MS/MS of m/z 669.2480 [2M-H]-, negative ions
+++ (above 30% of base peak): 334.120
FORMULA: C19H17N3O3
FRAGMENTS: 334.120 C19H16N3O3-
INSTRUMENT: Bruker timsTOF Pro 2
COLLISION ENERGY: 20 eV
CCS: 244.1
